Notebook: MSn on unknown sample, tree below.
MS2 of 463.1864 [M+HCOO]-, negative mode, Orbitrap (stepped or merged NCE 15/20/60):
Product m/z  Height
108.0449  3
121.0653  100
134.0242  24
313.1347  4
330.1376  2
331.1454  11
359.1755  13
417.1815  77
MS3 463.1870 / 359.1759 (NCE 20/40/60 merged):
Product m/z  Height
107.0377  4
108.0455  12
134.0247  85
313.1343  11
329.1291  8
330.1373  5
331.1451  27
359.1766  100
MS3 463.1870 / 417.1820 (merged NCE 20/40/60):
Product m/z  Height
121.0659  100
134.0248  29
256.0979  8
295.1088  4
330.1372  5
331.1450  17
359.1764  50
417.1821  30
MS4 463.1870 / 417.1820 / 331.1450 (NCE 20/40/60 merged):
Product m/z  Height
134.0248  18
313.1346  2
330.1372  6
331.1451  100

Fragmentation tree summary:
C26H27N2O6-, minus C3H4O4 gives C23H23N2O2-
C26H27N2O6-, minus CH2O2 gives C25H25N2O4-, minus C4H6O2 gives C21H19N2O2-
Q: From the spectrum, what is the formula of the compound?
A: C25H26N2O4
Q: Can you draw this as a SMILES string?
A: CCOc1ccccc1NC(=O)c1cccc(NC(=O)COc2c(C)cccc2C)c1
